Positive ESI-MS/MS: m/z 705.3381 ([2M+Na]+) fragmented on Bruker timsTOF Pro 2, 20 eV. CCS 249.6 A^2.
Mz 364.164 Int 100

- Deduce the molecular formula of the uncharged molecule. C19H23N3O3
- Write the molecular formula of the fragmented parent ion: C38H46N6NaO6+
- Peak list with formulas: 364.164 C19H23N3NaO3+
